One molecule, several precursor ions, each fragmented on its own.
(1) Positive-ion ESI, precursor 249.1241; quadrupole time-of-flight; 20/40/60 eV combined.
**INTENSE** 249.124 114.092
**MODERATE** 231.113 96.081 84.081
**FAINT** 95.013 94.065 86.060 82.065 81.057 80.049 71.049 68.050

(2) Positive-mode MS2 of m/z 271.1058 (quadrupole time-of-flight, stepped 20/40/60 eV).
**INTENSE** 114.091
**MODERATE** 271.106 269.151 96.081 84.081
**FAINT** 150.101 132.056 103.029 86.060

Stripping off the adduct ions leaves 248.1168 from 249.1241 as [M+H]+; 248.1166 from 271.1058 as [M+Na]+.
Formula	C13H16N2O3
Fragments	from the [M+H]+ precursor, 231.113 C13H15N2O2+; 114.092 C6H12NO+; 96.081 C6H10N+; 84.081 C5H10N+
Smiles	C(c1cc(-c2ccco2)on1)N1CCCC(O)C1
Name	1-{[5-(furan-2-yl)-1,2-oxazol-3-yl]methyl}piperidin-3-ol
